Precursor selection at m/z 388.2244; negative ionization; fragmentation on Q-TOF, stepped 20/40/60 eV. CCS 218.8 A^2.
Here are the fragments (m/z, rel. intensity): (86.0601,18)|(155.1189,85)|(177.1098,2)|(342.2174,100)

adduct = [M+HCOO]-
formula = C20H29N3O2
fragments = 342.2174 C20H28N3O2-, 155.1189 C8H15N2O-, 86.0601 C4H8NO-
neutral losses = CH2O2 (formic acid from the adduct) to 342.2174
smiles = CC(C)C(=O)N1CCN(C(=O)NC2CC(C)(c3ccccc3)C2)CC1
